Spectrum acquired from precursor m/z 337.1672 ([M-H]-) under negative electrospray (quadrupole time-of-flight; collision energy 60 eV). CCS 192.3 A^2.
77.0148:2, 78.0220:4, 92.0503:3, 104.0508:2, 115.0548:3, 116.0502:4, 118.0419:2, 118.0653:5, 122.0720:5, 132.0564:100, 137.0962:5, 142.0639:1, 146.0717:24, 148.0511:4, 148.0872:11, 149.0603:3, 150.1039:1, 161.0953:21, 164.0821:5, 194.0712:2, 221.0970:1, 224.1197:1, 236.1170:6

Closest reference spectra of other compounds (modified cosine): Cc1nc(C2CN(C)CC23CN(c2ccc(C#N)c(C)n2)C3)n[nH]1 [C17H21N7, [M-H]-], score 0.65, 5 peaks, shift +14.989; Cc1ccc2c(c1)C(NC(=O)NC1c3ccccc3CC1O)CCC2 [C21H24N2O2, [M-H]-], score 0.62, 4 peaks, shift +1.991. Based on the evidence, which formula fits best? C19H22N4O2. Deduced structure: Cc1cc(C(=O)Nc2cc(C(C)(C)C)nn2Cc2ccccc2)on1.
